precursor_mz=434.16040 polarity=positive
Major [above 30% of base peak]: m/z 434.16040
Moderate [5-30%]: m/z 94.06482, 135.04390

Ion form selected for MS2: [M+Na]+
Mass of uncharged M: 411.1716
Which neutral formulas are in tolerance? C20H29NO6S (-0.9 ppm), C16H25F4N5OS (-1.0 ppm), C13H23F6N5O3 (+1.6 ppm), C17H27F2NO8 (+1.7 ppm); 57 CHNOPSFCl formulas within 5 ppm
Molecular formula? C20H29NO6S
Give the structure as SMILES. COC(=O)C1CCN(S(=O)(=O)CCCOc2cccc3c2OC(C)(C)C3)CC1
Instrument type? Orbitrap ID-X
Energy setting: stepped or merged NCE 20/45/60
